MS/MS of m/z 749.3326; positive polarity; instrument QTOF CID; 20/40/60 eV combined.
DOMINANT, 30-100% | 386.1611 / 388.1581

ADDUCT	[2M+Na]+
FORMULA	C19H26ClN3O2
